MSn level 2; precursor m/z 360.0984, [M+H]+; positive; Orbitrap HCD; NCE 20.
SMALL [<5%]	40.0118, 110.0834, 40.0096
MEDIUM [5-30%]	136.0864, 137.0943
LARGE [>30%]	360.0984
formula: C15H16F3N3O2S
smiles: O=S(=O)(Nc1cnn2c1CCCC2)c1ccc(CC(F)(F)F)cc1
